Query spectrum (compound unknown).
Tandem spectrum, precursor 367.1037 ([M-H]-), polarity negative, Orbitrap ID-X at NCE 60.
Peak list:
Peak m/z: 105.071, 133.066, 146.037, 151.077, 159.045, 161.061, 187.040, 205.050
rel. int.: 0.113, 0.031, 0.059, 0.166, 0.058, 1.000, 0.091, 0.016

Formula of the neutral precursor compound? C17H20O9. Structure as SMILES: O=C(O)CCc1cc2ccoc2cc1OC1OC(CO)C(O)C(O)C1O. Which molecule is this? Cnidioside A.
